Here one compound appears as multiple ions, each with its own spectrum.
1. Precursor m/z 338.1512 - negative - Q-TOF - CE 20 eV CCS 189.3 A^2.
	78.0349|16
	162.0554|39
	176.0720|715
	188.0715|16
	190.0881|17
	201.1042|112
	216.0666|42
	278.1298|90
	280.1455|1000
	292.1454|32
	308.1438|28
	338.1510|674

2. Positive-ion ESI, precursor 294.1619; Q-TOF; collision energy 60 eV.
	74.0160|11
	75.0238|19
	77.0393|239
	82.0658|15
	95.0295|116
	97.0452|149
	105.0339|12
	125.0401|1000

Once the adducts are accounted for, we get 293.1530 from 338.1512 as [M+HCOO]-, 293.1546 from 294.1619 as [M+H]+.
Question: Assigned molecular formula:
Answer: C15H20FN3O2
Question: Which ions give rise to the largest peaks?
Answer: from the [M+HCOO]- precursor, 292.1454 C15H19FN3O2-; 280.1455 C14H19FN3O2-; 278.1298 C14H17FN3O2-
Question: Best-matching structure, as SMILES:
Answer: N1CCN(C2CCN(Cc3cc(O)cc(F)c3)CC2)C1=O
